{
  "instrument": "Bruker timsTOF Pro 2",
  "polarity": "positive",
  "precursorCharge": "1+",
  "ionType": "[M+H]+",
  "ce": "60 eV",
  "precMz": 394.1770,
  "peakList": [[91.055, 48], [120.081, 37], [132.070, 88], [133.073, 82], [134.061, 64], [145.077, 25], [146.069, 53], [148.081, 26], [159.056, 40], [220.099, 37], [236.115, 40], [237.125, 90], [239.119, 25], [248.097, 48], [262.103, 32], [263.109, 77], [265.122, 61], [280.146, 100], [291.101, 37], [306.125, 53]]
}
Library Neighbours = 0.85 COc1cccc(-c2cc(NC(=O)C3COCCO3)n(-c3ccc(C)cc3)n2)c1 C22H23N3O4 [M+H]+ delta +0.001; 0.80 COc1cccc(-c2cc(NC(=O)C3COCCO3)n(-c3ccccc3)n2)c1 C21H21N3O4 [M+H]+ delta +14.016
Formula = C22H23N3O4
Precursor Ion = C22H24N3O4+
Fragments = 306.125 C18H16N3O2+; 280.146 C17H18N3O+; 145.077 C9H9N2+; 91.055 C7H7+
Groups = amide, methoxy, benzene ring, pyrazole
Smiles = COc1ccc(-c2cc(NC(=O)C3COCCO3)n(-c3cccc(C)c3)n2)cc1
